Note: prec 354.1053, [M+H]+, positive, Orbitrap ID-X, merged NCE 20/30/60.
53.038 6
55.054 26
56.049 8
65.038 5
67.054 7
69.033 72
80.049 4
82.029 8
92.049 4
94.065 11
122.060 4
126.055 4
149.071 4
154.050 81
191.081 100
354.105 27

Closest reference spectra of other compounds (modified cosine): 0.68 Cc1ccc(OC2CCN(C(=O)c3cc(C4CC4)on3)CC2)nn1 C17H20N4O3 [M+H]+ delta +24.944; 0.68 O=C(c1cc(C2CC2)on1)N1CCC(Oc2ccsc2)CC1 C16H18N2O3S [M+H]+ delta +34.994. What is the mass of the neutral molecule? 353.0987. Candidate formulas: C16H14F3N3O3 (-2.0 ppm), C11H23ClF2NO5P (+2.8 ppm), C14H13F6N3O (+4.9 ppm); 53 CHNOPSFCl formulas within 5 ppm. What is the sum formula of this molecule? C16H14F3N3O3. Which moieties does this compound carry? amide; pyridine; trifluoromethyl. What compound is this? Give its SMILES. O=C(c1cc(C2CC2)on1)N1CC(Oc2ccnc(C(F)(F)F)c2)C1.
